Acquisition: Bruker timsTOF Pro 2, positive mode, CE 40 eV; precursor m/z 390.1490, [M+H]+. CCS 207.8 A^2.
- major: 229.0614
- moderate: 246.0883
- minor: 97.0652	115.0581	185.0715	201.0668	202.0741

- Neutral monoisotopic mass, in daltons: 389.1409
- Formulas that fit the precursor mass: C16H24FN3O5S (-0.9 ppm), C19H23N3O4S (+2.0 ppm), C18H28ClNO4S (-2.7 ppm), C15H16F5N7 (+7.7 ppm); 111 CHNOPSFCl formulas within 10 ppm
- Molecular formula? C19H23N3O4S
- SMILES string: CSC1(CNC(=O)c2ccc(-n3ncc(C(=O)O)c3C)cc2)CCOCC1
